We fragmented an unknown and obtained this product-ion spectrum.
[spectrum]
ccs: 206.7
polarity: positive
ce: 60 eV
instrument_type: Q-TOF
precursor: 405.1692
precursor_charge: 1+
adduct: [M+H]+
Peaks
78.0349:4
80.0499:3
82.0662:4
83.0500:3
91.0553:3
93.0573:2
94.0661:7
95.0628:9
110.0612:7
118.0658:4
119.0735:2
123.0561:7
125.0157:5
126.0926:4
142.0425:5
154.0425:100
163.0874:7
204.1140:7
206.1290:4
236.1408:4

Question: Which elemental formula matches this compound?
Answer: C20H25ClN4O3
Question: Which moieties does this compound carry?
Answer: amide; methoxy; tertiary amine; benzene ring; piperidine; aryl chloride
Question: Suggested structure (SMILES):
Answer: COC1(c2nc(C3CC3)no2)CCN(CC(=O)Nc2cccc(Cl)c2C)CC1
Question: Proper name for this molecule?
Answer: N-(3-chloro-2-methylphenyl)-2-[4-(3-cyclopropyl-1,2,4-oxadiazol-5-yl)-4-methoxypiperidin-1-yl]acetamide
